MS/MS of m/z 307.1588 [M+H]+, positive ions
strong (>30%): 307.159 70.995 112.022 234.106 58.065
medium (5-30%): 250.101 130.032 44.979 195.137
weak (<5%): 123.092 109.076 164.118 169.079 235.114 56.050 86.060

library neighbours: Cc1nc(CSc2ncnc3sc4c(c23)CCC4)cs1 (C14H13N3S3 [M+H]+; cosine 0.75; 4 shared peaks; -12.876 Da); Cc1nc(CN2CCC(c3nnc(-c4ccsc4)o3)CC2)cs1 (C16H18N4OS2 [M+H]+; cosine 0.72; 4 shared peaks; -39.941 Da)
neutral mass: 306.1514
formula: C15H22N4OS
fragments: 250.101 C12H16N3OS+, 234.106 C12H16N3S+, 195.137 C10H17N3O+, 164.118 C9H14N3+, 123.092 C7H11N2+, 112.022 C5H6NS+, 109.076 C6H9N2+, 58.065 C3H8N+
smiles: Cc1nc(Cn2nc(C)c(C3COCCN3C)c2C)cs1
instrument: Orbitrap ID-X, MSn scans merged into one pseudo-MS2
collision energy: NCE 20/30/40/60 merged
